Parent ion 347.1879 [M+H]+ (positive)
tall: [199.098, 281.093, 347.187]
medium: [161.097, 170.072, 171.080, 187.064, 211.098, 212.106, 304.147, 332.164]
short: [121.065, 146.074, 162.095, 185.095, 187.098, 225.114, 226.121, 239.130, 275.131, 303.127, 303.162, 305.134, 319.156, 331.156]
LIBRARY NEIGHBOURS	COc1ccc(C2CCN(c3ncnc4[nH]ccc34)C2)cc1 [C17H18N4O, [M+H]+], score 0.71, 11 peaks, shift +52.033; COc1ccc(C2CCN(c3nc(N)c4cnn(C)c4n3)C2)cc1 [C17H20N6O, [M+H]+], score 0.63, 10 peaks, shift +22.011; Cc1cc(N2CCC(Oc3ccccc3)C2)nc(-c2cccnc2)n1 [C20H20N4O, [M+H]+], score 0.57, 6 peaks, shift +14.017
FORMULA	C21H22N4O
FRAGMENTS	332.164 C20H20N4O+, 304.147 C19H18N3O+, 199.098 C11H11N4+
RDBE	13
SMILES	COc1ccc(C2CCN(c3cc(C)nc(-c4ccncc4)n3)C2)cc1
INSTRUMENT	Bruker timsTOF Pro 2
COLLISION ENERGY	40 eV
CCS	194.3
